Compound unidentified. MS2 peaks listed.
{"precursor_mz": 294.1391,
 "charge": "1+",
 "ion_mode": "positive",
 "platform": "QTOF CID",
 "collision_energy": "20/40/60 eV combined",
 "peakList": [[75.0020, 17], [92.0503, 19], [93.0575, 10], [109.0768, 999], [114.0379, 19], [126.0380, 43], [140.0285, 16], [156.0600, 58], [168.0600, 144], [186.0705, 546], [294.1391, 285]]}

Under [M+H]+, neutral M equals 294.1391 - 1.0073 = 293.1318 Da.
My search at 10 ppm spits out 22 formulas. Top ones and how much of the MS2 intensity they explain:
C10H20FN5O2S -1.2 ppm, 100%
C8H14F3N9 -2.1 ppm, 99%
C13H19N5OS +2.7 ppm, 100%
C11H24N3O2PS -2.9 ppm, 100%
Fragment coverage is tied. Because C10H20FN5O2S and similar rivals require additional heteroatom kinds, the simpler C13H19N5OS is chosen (+2.7 ppm; RDBE 7).
Which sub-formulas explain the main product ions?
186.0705 C7H12N3OS+, loss of C6H8N2
168.0600 C7H10N3S+, loss of C6H10N2O
156.0600 C6H10N3S+, loss of C7H10N2O
109.0768 C6H9N2+, loss of C7H11N3OS
Possible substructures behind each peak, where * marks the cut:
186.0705 *Nc1nc(C2CCOCC2)ns1
109.0768 *Cc1nc(C)c(C)[nH]1
Annotated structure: N-[(4,5-dimethyl-1H-imidazol-2-yl)methyl]-3-(oxan-4-yl)-1,2,4-thiadiazol-5-amine (C13H19N5OS), Cc1nc(CNc2nc(C3CCOCC3)ns2)[nH]c1C
